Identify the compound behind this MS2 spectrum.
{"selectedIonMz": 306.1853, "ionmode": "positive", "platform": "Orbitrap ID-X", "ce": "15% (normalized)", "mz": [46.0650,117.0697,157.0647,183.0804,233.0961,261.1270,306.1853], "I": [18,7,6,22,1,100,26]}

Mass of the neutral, [M+H]+ basis: 306.1853 - 1.0073 = 305.1780 Da
Exam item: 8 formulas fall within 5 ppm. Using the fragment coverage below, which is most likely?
C21H23NO +0.2 ppm, 100%
C13H24F5NO +0.7 ppm, 77%
C13H25ClFN5 -0.7 ppm, 95%
C11H21F2N7O +1.5 ppm, 92%
C13H27N3O3S +2.3 ppm, 77%
C21H23NO explains the most fragment signal, so it is taken as the formula (+0.2 ppm, 11 rings plus double bonds).
Main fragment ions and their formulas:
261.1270 C19H17O+, loss of dimethylamine or ethylamine (C2H7N)
183.0804 C13H11O+, loss of C8H13N
157.0647 C11H9O+, loss of C10H15N
117.0697 C9H9+, loss of C12H15NO
46.0650 C2H8N+, loss of C19H16O
What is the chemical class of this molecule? Naphthalenes
Pretty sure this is Dapoxetine, C21H23NO, SMILES CN(C)C(CCOc1cccc2ccccc12)c1ccccc1.
